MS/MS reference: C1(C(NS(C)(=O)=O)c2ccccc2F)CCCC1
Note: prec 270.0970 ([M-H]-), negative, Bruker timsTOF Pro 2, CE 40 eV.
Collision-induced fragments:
63.9632 / 12 O2S-, 75.0245 / 50 C6H3-, 78.9864 / 89 CH3O2S-, 95.0306 / 100 C6H4F-, 159.0360 / 4 C6H9NO2S-, 174.0598 / 62 C7H12NO2S-, 186.0025 / 5 C7H5FNO2S-
